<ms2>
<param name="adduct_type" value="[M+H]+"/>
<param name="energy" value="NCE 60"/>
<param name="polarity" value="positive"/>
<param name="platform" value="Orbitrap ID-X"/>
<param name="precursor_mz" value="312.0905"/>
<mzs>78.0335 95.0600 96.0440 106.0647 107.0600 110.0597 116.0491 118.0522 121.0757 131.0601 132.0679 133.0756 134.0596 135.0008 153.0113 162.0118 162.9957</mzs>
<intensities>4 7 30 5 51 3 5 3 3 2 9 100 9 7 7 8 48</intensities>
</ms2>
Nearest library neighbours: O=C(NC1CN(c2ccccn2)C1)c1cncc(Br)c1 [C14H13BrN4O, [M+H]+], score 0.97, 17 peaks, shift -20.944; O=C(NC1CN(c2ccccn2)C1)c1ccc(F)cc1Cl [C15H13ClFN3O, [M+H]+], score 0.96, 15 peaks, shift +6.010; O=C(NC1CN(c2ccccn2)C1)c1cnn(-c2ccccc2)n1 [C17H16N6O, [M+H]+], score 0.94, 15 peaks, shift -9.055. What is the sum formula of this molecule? C15H13N5OS. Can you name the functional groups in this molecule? amide; benzene ring; pyridine. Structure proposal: O=C(NC1CN(c2ccccn2)C1)c1ccc2nsnc2c1.
